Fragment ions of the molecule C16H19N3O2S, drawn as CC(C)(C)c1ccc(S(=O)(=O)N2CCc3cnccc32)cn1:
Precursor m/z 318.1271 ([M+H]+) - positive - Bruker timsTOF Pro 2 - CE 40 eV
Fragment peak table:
92.050:3 93.058:63 119.061:100 120.069:53 318.128:12
Collision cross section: 181.0
